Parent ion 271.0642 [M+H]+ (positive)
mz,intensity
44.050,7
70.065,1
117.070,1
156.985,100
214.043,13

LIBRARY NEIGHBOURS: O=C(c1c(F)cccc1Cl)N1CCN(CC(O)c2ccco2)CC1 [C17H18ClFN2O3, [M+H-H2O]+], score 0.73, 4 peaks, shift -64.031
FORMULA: C12H12ClFN2O2
FRAGMENTS: 214.043 C10H10ClFNO+, 156.985 C7H3ClFO+, 44.050 C2H6N+
SMILES: O=C1CN(C(=O)c2cccc(F)c2Cl)CCCN1
INSTRUMENT: Orbitrap ID-X
COLLISION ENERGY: NCE 30%
